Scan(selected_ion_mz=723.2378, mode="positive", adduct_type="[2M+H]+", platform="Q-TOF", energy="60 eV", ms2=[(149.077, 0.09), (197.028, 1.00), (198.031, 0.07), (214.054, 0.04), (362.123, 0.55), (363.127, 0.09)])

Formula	C19H20FNO3S
